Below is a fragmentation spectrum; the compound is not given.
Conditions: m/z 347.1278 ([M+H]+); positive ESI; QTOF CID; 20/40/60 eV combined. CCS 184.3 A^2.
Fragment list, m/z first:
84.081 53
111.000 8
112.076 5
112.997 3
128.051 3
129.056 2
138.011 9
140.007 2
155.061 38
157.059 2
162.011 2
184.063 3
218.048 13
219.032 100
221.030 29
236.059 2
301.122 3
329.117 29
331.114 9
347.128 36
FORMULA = C17H19ClN4O2
SMILES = Cc1cn(-c2ccccc2Cl)nc1C(=O)NC1CCCCNC1=O
NAME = 1-(2-chlorophenyl)-4-methyl-N-(2-oxoazepan-3-yl)-1H-pyrazole-3-carboxamide
